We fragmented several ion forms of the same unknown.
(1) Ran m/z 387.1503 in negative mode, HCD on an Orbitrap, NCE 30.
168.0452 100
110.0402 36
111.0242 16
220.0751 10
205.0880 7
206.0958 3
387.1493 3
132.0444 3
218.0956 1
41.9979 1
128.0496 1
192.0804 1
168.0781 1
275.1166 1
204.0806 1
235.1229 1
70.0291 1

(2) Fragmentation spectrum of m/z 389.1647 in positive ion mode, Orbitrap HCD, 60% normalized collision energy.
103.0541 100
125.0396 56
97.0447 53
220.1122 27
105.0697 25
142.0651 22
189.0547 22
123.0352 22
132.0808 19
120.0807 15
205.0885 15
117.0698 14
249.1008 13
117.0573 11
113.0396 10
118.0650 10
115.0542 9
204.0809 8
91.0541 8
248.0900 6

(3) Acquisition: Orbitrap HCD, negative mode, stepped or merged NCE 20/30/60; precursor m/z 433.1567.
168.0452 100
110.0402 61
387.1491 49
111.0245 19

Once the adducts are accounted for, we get 388.1576 from 387.1503 as [M-H]-, 388.1574 from 389.1647 as [M+H]+, 388.1585 from 433.1567 as [M+HCOO]-.
Formula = C24H21FN2O2
Fragments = from the [M+H]+ precursor, 125.0396 C7H6FO+, 120.0807 C8H10N+, 105.0697 C8H9+, 103.0541 C8H7+, 97.0447 C6H6F+
Smiles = O=C(COc1ccc(F)cc1)NCC(c1ccccc1)c1c[nH]c2ccccc12
